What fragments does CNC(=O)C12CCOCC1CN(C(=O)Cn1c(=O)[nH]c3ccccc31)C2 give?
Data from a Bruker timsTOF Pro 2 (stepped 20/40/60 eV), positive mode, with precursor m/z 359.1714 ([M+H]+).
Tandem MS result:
strong (>30%): 119.0613 [C7H7N2+] 147.0566 [C8H7N2O+] 185.1293 [C9H17N2O2+] 359.1723 [C18H23N4O4+]
medium (5-30%): 126.0926 [C7H12NO+] 154.0874 [C8H12NO2+] 167.1189 [C9H15N2O+] 175.0514 [C9H7N2O2+]
weak (<5%): 92.0502 [C6H6N+] 97.0655 [C6H9O+]
CCS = 185.0
